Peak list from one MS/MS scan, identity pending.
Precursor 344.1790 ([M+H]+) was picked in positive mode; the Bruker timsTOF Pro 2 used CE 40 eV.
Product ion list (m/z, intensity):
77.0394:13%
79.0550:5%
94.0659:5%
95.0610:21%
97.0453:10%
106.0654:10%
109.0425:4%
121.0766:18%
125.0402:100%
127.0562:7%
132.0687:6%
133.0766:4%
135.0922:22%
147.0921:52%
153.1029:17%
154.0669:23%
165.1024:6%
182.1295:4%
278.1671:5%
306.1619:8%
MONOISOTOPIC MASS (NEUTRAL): 343.1707
Which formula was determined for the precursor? C16H24F2N3O3+
What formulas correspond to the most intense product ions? 154.0669 C5H10F2NO2+, 147.0921 C9H11N2+, 125.0402 C7H6FO+
Which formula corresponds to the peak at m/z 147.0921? C9H11N2+
Product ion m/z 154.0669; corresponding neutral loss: C11H14N2O
So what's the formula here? C16H23F2N3O3
Rings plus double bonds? 6
What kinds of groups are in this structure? amide, alcohol, pyrrolidine, pyrazole
In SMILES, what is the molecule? Cn1cc(C2CN(C(=O)C(F)(F)C3(O)CCCC3)CC2CO)cn1
